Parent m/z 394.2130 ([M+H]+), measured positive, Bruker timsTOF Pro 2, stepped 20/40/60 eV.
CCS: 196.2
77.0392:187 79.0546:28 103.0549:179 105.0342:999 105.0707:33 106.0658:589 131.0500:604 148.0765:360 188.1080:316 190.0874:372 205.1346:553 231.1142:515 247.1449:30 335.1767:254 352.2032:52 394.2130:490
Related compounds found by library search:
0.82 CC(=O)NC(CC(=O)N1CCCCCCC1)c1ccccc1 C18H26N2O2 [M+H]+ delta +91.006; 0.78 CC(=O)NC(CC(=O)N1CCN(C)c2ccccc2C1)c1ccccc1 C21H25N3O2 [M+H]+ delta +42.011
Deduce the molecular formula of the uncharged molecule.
C23H27N3O3
Top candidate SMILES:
CC(=O)NC(CC(=O)NC1CCN(C(=O)c2ccccc2)CC1)c1ccccc1
Which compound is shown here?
N-(1-benzoylpiperidin-4-yl)-3-acetamido-3-phenylpropanamide
